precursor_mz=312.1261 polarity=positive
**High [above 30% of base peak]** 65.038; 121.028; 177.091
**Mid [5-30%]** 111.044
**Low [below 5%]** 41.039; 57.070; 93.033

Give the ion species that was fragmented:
[M+H]+
Formula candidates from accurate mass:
C15H21NO4S (-1.0 ppm), C9H22N5O3PS (+2.3 ppm), C16H22FNS2 (+3.4 ppm); 17 CHNOPSFCl formulas within 5 ppm
Based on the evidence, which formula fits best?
C15H21NO4S
Assign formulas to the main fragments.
177.091 C11H13O2+, 121.028 C7H5O2+, 65.038 C5H5+
Informative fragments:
57.070 = butyl cation
Can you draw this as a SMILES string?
CCCCOc1ccc(C(=O)NC2CCS(=O)(=O)C2)cc1
Which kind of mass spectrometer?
Orbitrap ID-X, MSn scans merged into one pseudo-MS2
CE:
merged NCE 15/20/40/60
